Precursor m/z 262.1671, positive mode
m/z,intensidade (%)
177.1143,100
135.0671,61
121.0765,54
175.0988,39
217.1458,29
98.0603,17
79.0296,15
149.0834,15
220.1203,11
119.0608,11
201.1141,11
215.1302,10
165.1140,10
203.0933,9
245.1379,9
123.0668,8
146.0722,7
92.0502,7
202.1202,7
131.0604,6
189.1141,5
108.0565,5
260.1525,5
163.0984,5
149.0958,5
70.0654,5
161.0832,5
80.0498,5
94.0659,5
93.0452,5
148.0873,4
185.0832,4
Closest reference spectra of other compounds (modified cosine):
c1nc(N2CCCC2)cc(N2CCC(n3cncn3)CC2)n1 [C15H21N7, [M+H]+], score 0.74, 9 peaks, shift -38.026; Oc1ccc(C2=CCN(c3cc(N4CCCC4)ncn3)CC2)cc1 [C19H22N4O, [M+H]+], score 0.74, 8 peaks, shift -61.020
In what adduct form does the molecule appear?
[M+H]+
Anyone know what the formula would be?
C13H19N5O
SMILES:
c1nc(N2CCCC2)cc(N2CCC(C(N)=O)C2)n1
Which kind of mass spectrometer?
Bruker timsTOF Pro 2
Collision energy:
60 eV
Collision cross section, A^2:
162.8
